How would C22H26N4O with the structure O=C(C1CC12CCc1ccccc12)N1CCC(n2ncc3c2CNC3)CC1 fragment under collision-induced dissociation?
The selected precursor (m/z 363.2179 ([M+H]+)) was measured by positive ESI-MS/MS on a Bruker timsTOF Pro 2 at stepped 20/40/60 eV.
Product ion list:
# ++, 5-30%
84.082 [C5H10N+] / 128.063 [C10H8+] / 176.119 [C10H14N3+] / 193.145 [C10H17N4+] / 263.119 / 346.192 [C22H24N3O+]
# +++, 30-100%
143.086 [C11H11+] / 363.219 [C22H27N4O+]
Ion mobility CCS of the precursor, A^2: 193.0
